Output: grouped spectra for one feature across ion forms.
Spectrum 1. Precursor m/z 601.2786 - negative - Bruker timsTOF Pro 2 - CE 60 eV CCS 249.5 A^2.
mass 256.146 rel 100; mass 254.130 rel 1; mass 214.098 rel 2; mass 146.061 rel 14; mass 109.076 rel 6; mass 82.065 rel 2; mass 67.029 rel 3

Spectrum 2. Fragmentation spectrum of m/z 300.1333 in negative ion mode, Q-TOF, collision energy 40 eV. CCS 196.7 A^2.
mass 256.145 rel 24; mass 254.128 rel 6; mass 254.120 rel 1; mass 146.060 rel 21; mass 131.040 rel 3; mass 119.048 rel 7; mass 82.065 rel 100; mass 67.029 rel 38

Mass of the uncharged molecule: 301.1429 from 601.2786 as [2M-H]-; 301.1406 from 300.1333 as [M-H]-.
formula: C16H19N3O3
fragments: from the [2M-H]- precursor, 256.146 C15H18N3O-, 146.061 C9H8NO-, 109.076 C6H9N2-
smiles: CCCn1nccc1C(=O)Nc1cccc(C(C)C(=O)O)c1
name: 2-[3-(1-propyl-1H-pyrazole-5-amido)phenyl]propanoic acid
